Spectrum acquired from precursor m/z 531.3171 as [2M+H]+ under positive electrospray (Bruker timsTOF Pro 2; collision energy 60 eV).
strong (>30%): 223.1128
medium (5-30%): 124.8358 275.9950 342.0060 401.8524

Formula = C12H19N5O2
Precursor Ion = C24H39N10O4+
